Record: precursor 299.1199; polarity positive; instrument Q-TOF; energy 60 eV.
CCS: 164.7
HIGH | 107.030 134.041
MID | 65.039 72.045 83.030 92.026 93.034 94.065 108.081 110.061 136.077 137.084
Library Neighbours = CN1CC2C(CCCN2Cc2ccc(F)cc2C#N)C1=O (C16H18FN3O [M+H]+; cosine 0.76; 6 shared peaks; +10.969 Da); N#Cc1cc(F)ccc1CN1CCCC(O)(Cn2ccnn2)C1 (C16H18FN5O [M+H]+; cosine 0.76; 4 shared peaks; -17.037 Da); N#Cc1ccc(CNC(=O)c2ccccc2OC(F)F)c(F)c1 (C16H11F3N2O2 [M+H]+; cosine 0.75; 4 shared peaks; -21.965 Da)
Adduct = [M+H]+
Candidate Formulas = C10H15FN8S (+0.6 ppm), C17H15FN2O2 (+2.9 ppm), C9H20ClFN6S (-5.5 ppm); 35 CHNOPSFCl formulas within 10 ppm
Formula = C17H15FN2O2
Smiles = c1cc(C(=O)N(C)C)ccc1OCc1ccc(F)cc1C#N
